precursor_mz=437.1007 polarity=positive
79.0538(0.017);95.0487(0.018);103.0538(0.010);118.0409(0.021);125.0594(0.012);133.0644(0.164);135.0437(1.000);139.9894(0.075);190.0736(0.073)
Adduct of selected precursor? [M+H]+. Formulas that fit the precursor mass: C15H24F3O7PS (+0.4 ppm), C22H17ClN4O4 (-0.9 ppm), C14H14FN10O4P (+3.0 ppm), C23H20N2O3S2 (+4.3 ppm); 152 CHNOPSFCl formulas within 5 ppm. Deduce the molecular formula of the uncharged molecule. C22H17ClN4O4. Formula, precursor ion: C22H18ClN4O4+. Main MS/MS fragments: 139.9894 C6H3ClNO+; 135.0437 C8H7O2+. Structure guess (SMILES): COc1ccc(-c2nnc(COc3ccc(NC(=O)c4cccnc4Cl)cc3)o2)cc1. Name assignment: 2-CHLORO-N-(4-{[5-(4-METHOXYPHENYL)-1,3,4-OXADIAZOL-2-YL]METHOXY}PHENYL)PYRIDINE-3-CARBOXAMIDE. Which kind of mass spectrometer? Orbitrap ID-X. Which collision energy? NCE 60%.
